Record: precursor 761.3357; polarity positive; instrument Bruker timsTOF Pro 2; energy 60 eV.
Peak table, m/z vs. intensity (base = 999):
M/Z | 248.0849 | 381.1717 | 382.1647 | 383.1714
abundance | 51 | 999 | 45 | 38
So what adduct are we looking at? [2M+H]+
Identify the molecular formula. C24H20N4O
Ion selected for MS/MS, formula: C48H41N8O2+
Label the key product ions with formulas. 381.1717 C24H21N4O+
Tentative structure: O=C(Nc1ccc2c(c1)CCC2)c1cn(-c2ccccc2)nc1-c1cccnc1
Can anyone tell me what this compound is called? N-(2,3-dihydro-1H-inden-5-yl)-1-phenyl-3-(pyridin-3-yl)-1H-pyrazole-4-carboxamide
